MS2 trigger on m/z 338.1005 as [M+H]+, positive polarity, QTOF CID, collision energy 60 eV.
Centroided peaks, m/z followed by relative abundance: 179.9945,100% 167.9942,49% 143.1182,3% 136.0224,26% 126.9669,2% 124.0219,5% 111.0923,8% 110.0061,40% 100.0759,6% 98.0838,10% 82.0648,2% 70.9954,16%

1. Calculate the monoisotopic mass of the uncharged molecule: 337.0919
2. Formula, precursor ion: C15H20N3O2S2+
3. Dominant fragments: 179.9945 C8H6NS2+, 167.9942 C7H6NS2+, 136.0224 C7H6NS+, 124.0219 C6H6NS+, 111.0923 C6H11N2+, 110.0061 C5H4NS+, 100.0759 C5H10NO+, 98.0838 C5H10N2+
4. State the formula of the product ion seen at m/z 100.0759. C5H10NO+
5. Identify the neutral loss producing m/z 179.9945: C7H14N2O2
6. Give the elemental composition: C15H19N3O2S2
7. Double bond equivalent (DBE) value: 8
8. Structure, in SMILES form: COCCN1CCN(Cc2cnc(-c3cccs3)s2)CC1=O
